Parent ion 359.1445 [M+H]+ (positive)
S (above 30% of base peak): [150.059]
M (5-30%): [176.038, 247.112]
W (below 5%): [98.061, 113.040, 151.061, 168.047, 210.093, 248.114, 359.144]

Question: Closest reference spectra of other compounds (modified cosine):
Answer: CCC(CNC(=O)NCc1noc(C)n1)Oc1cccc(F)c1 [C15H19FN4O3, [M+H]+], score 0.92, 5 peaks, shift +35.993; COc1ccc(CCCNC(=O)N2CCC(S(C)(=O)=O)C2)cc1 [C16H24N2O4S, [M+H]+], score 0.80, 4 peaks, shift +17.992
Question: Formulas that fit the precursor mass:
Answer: C9H23FN8O2S2 (+0.8 ppm), C12H22F3N4O3P (-2.6 ppm), C16H23FN2O4S (+2.7 ppm), C9H15F5N10 (-8.1 ppm), C14H31O4PS2 (-8.1 ppm); 90 CHNOPSFCl formulas within 10 ppm
Question: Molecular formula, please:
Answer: C16H23FN2O4S
Question: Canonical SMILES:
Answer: S1(=O)(=O)CCN(C(=O)NCC(CC)Oc2cccc(F)c2)C(C)C1
Question: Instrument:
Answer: Bruker timsTOF Pro 2
Question: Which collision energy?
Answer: 20 eV
Question: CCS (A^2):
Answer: 184.2
